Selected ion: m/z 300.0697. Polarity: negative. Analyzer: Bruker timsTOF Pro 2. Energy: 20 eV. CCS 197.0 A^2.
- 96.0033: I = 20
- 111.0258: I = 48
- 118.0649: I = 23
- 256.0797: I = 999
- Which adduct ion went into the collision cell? [M-H]-
- Which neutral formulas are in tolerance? C16H15NO3S (-1.0 ppm), C6H11ClF3N9 (-2.7 ppm), C11H15F4NO2S (+3.4 ppm), C13H14ClF2N3O (-7.9 ppm); 45 CHNOPSFCl formulas within 10 ppm
- Predicted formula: C16H15NO3S
- Can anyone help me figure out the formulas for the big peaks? 256.0797 C15H14NOS-; 111.0258 C6H7S-
- Give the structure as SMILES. O=C(O)C1CN(C(=O)CCc2ccsc2)c2ccccc21
